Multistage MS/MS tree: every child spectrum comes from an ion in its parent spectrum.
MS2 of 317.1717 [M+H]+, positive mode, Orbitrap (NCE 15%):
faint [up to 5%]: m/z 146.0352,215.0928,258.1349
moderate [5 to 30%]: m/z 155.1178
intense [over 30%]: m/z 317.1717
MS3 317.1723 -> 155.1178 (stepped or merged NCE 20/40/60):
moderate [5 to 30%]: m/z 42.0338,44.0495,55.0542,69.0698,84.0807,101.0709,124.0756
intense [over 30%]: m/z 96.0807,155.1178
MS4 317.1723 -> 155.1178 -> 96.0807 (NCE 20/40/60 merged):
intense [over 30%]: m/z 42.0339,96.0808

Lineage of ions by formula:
C15H21N6O2+ -(C7H6N4O)-> C8H15N2O+ -(C2H5NO)-> C6H10N+
Q: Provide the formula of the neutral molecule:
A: C15H20N6O2
Q: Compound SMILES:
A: CNC(=O)CN1CCC(NC(=O)c2cnn3cccnc23)CC1
